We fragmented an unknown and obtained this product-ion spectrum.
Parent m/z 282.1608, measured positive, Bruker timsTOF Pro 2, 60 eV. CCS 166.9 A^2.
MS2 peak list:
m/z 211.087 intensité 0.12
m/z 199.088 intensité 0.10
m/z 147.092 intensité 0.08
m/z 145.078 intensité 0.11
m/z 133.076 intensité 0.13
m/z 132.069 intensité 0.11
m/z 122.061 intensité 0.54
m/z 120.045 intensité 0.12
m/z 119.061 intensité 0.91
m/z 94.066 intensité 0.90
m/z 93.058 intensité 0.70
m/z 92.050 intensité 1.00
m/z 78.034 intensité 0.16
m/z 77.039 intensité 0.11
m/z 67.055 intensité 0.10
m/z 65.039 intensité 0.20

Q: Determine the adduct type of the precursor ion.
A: [M+H]+
Q: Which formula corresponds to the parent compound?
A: C17H19N3O
Q: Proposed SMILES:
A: Cc1ccc(C(=O)N2CCC(C)Nc3ccccc32)cn1
